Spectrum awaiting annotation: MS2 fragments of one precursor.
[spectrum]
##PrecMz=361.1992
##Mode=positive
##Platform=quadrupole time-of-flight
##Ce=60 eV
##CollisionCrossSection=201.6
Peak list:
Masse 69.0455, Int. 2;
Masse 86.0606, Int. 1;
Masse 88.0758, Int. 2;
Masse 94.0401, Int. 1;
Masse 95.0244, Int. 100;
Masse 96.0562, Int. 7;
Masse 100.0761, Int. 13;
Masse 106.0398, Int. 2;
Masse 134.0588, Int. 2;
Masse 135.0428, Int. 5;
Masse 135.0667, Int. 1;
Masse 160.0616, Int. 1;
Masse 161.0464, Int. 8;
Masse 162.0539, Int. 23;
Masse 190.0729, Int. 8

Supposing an [M+H]+ ion, M works out to 361.1992 - 1.0073 = 360.1919 Da.
Accurate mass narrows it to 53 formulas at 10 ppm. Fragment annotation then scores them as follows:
C17H24N6O3 +2.6 ppm, 100%
C15H21FN10 -4.3 ppm, 100%
C12H25ClN10O +5.0 ppm, 90%
Coverage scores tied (C17H24N6O3, C15H21FN10); formula set to C17H24N6O3 (+2.6 ppm, RDBE 9).
Explained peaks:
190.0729 C8H8N5O+, loss of C9H17NO2
161.0464 C7H5N4O+, loss of C10H20N2O2
100.0761 C5H10NO+, loss of C12H15N5O2; methylene-morpholinium
96.0562 C4H6N3+, loss of C13H19N3O3
95.0244 C4H3N2O+, loss of C13H22N4O2
Each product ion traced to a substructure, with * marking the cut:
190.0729 *Cn1cc(NC(=O)c2cnn(*)c2)cn1
96.0562 *Cn1cc(N*)cn1
95.0244 *C(=O)c1cnn(*)c1
Conclusion: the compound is CC(C)(C)n1cc(C(=O)Nc2cnn(CC(=O)N3CCOCC3)c2)cn1, formula C17H24N6O3.
Closely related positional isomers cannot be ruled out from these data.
